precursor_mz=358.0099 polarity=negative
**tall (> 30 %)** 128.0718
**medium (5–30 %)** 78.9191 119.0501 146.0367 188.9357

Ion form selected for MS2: [M-H]-. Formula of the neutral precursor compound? C14H15BrFNO4. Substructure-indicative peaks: 78.9191 = bromide. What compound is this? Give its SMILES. O=C(O)C1CCN(C(=O)COc2ccc(Br)cc2F)CC1. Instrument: Bruker timsTOF Pro 2. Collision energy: 60 eV. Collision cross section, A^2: 188.3.
